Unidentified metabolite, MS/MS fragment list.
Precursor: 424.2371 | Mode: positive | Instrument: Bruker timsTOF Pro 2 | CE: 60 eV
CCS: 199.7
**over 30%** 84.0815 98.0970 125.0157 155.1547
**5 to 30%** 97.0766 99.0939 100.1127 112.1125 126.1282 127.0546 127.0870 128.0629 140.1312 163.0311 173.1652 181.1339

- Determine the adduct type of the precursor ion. [M+H]+
- How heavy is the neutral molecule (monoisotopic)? 423.2289
- Deduce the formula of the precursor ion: C22H35ClN3O3+
- Note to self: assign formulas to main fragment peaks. 155.1547 C9H19N2+, 98.0970 C6H12N+, 84.0815 C5H10N+
- formula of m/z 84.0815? C5H10N+
- Proposed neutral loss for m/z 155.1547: C13H16ClNO3
- Which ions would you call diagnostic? 125.0157 = chlorobenzyl
- Formula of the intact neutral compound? C22H34ClN3O3
- Hydrogen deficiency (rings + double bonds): 7
- Moieties: alcohol; tertiary amine; urea; benzene ring; piperazine; aryl chloride
- Proposed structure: CC1CN(C(=O)NCC2(c3cccc(Cl)c3)CCOCC2)CCN1CC(C)(C)O
